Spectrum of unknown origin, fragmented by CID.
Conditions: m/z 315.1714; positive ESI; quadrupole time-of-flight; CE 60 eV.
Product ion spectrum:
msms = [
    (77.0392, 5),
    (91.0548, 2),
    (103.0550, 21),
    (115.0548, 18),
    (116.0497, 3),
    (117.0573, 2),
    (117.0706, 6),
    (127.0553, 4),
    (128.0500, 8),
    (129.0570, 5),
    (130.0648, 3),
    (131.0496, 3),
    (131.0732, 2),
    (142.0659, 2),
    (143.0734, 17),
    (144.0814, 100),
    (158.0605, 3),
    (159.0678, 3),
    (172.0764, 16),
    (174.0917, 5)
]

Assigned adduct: [M+H]+. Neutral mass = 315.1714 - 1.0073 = 314.1641 Da.
36 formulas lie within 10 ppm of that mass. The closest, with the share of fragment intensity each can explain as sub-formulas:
C11H22N8OS +1.3 ppm, 81%
C18H22N2O3 +3.4 ppm, 96%
C16H19FN6 -4.5 ppm, 86%
C13H20F2N6O -8.1 ppm, 83%
C11H19FN8O2 +8.4 ppm, 83%
The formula C18H22N2O3 best accounts for the observed fragments, at +3.4 ppm and RDBE 9.
With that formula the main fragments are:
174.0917 C11H12NO+, loss of C7H11NO2
172.0764 C11H10NO+, loss of C7H13NO2
144.0814 C10H10N+, loss of C8H13NO3
143.0734 C10H9N+, loss of C8H14NO3
129.0570 C9H7N+, loss of C9H16NO3
128.0500 C9H6N+, loss of C9H17NO3
77.0392 C6H5+, loss of C12H18N2O3; phenyl
Structural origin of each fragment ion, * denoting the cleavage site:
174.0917 *c1c(C)c(=O)n(C)c2ccccc12
172.0764 *c1c(C)c(=O)n(C)c2ccccc12
The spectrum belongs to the C18H22N2O3 compound Cc1c(C(=O)N2CCCC(C)(O)C2)c2ccccc2n(C)c1=O.
